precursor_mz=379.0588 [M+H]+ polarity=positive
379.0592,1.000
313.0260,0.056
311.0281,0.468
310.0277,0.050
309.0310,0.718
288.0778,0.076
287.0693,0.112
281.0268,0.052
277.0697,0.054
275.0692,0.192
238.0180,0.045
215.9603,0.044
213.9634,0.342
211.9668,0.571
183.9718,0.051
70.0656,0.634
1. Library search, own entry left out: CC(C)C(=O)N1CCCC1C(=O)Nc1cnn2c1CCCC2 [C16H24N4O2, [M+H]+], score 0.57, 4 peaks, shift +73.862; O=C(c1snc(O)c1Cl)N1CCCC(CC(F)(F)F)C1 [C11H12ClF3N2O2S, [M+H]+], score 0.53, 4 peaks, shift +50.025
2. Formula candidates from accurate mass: C15H15ClF3N2O2P (+0.9 ppm), C14H12Cl2N8O (+1.1 ppm), C14H11FN6O4S (-8.3 ppm), C14H16F6OS2 (-8.3 ppm); 196 CHNOPSFCl formulas within 10 ppm
3. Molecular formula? C14H12Cl2N8O
4. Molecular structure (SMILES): O=C(c1cnnn1-c1cccc(Cl)c1Cl)N1CCCC1c1nnn[nH]1
5. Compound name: 5-{1-[1-(2,3-dichlorophenyl)-1H-1,2,3-triazole-5-carbonyl]pyrrolidin-2-yl}-1H-1,2,3,4-tetrazole
6. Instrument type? Bruker timsTOF Pro 2
7. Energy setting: 20 eV
8. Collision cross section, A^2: 179.7
